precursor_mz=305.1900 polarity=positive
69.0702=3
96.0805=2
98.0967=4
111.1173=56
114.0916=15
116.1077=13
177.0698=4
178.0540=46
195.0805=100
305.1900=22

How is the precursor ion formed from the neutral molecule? [M+H]+
Formulas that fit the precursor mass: C22H24O (0.0 ppm), C12H22F2N6O (+1.3 ppm), C14H28N2O3S (+2.2 ppm), C19H25FO2 (-3.7 ppm), C15H21FN6 (+5.1 ppm); 14 CHNOPSFCl formulas within 10 ppm
So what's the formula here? C14H28N2O3S
Formula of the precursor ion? C14H29N2O3S+
Double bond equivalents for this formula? 2
Resolved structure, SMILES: CC1CN(S(=O)(=O)NC2CCCC(C)C2C)CC(C)O1
What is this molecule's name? N-(2,3-dimethylcyclohexyl)-2,6-dimethylmorpholine-4-sulfonamide
MS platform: Bruker timsTOF Pro 2
Collision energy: 20 eV
CCS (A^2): 172.3
